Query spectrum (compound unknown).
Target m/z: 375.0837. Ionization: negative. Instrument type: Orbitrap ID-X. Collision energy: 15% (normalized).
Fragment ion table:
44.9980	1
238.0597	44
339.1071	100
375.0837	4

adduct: [M+Cl]-
neutral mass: 340.1147
neutral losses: ClH (hydrogen chloride) to 339.1071
formula: C15H15F3N4O2
groups: alcohol; urea; benzene ring; trifluoromethyl
smiles: CC(CO)NC(=O)Nc1cnc(-c2cccc(C(F)(F)F)c2)cn1
